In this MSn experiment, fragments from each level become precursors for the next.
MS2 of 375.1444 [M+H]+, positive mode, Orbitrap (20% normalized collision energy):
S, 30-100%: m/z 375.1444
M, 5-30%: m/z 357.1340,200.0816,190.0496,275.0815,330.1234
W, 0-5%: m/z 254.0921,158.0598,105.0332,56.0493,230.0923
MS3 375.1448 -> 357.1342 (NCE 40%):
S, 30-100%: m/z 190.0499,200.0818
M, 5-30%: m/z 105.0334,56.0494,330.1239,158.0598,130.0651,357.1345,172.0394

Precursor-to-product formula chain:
C21H19N4O3+ -(H2O)-> C21H17N4O2+
formula: C21H18N4O3
smiles: Cc1c(NC(=O)c2cc(-c3ccccc3)on2)c(=O)n(-c2ccccc2)n1C
name: N-(1,5-dimethyl-3-oxo-2-phenyl-2,3-dihydro-1H-pyrazol-4-yl)-5-phenyl-3-isoxazolecarboxamide
